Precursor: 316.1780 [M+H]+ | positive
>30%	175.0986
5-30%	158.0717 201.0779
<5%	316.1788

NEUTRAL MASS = 315.1695
CANDIDATE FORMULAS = C11H24F3N5S (+0.9 ppm), C14H26N3O3P (-1.4 ppm), C16H21N5O2 (+3.8 ppm); 22 CHNOPSFCl formulas within 10 ppm
FORMULA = C16H21N5O2
SMILES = O=C(NCc1nc(-c2ccccc2)n[nH]1)NC1CCC(O)CC1
NAME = 1-(4-hydroxycyclohexyl)-3-[(3-phenyl-1H-1,2,4-triazol-5-yl)methyl]urea
INSTRUMENT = Bruker timsTOF Pro 2
COLLISION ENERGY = 20 eV
CCS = 184.3
